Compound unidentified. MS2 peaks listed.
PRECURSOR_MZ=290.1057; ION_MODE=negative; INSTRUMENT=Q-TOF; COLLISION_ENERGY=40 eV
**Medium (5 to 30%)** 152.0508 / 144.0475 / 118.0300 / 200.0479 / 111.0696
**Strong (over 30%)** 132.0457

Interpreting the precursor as [M-H]- gives M = 290.1057 + 1.0073, i.e. 291.1130 Da.
Mass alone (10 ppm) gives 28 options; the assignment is C13H14FN5O2, error -0.6 ppm, RDBE 9.
Which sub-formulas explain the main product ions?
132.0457 C8H6NO-, loss of C5H7FN4O
118.0300 C7H4NO-, loss of C6H9FN4O
Proposed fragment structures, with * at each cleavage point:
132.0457 *c1ccc(*)c(NC(C)=O)c1
The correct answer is N-(1,3-dimethyl-1H-1,2,4-triazol-5-yl)-3-acetamido-4-fluorobenzamide, C13H14FN5O2, SMILES CC(=O)Nc1cc(C(=O)Nc2nc(C)nn2C)ccc1F.
